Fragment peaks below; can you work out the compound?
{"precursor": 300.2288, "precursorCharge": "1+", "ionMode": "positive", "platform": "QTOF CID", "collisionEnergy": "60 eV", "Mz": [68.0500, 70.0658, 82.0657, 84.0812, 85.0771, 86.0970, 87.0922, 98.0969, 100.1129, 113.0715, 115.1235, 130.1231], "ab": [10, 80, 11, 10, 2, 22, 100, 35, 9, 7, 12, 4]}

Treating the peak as [M+H]+ leaves a neutral of 300.2288 - 1.0073 = 299.2215 Da.
5 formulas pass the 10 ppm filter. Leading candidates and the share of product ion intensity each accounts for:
C15H29N3O3 +2.1 ppm, 99%
C13H26FN7 -6.2 ppm, 96%
C8H26FN9O2 +7.3 ppm, 49%
Best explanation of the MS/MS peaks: C15H29N3O3 (+2.1 ppm, RDBE 3).
Fragment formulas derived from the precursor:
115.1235 C6H15N2+, loss of C9H15NO3
100.1129 C6H14N+, loss of C9H16N2O3
98.0969 C6H12N+, loss of C9H18N2O3
87.0922 C4H11N2+, loss of C11H19NO3
86.0970 C5H12N+, loss of C10H18N2O3; leucine/isoleucine immonium
84.0812 C5H10N+, loss of C10H20N2O3
82.0657 C5H8N+, loss of C10H22N2O3
70.0658 C4H8N+, loss of C11H22N2O3; pyrrolinium (proline/pyrrolidine immonium)
68.0500 C4H6N+, loss of C11H24N2O3
Answer: C15H29N3O3, COCC(=O)NC(CC(C)C)C(=O)N1CCC(N(C)C)C1
